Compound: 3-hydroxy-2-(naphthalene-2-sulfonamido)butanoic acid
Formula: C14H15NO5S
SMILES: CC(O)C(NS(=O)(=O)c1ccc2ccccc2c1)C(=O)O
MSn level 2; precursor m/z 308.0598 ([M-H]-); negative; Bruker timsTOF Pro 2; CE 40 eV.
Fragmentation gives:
MAJOR, above 30% of base peak: m/z 127.0553, 191.0174
MODERATE, 5-30%: m/z 143.0506
MINOR, below 5%: m/z 142.0656
CCS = 169.6
